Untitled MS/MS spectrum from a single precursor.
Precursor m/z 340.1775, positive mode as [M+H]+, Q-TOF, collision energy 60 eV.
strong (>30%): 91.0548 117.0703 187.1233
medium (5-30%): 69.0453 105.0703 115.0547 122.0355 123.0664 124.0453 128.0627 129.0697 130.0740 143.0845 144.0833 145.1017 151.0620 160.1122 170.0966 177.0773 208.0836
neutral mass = 339.1695
precursor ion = C18H22N5O2+
fragments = 151.0620 C6H7N4O+, 123.0664 C5H7N4+, 117.0703 C9H9+, 115.0547 C9H7+, 91.0548 C7H7+
diagnostic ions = 91.0548 = benzyl/tropylium
formula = C18H21N5O2
rdbe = 11
groups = aniline nitrogen, benzene ring, piperidine, imidazole, pyrimidine
smiles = c1(=O)n(C)c(=O)c2[nH]c(N3CCCC(c4ccccc4)C3)nc2n1C
